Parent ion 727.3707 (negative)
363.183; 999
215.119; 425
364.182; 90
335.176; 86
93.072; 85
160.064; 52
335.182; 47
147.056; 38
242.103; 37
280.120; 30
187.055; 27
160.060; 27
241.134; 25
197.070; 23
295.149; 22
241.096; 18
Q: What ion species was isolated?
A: [2M-H]-
Q: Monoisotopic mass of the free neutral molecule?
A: 364.1899
Q: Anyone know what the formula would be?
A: C21H24N4O2
Q: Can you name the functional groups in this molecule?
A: amide, lactam, benzene ring, alkyne
Q: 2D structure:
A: C#CCCC1(CCC(=O)Nc2ccc3c(c2)CCC(=O)N3CC2CC2)N=N1
Q: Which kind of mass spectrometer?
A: Bruker timsTOF Pro 2
Q: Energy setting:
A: 20/40/60 eV combined
Q: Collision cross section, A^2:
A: 272.8
